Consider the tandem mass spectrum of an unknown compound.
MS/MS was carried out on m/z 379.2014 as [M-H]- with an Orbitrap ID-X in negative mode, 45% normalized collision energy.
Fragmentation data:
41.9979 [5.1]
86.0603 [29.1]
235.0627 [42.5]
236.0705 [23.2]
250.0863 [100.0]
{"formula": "C23H28N2O3", "smiles": "CCCC(=O)NCC(c1ccc(OCC)c(OC)c1)c1c[nH]c2ccccc12", "name": "N-[2-(4-ethoxy-3-methoxyphenyl)-2-(1H-indol-3-yl)ethyl]butanamide"}
